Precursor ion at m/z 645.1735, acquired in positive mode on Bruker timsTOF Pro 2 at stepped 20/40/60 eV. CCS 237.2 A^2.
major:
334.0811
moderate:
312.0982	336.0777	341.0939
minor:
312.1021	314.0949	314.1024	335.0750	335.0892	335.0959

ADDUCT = [2M+Na]+
FORMULA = C15H18ClNO4
FRAGMENTS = 334.0811 C15H18ClNNaO4+
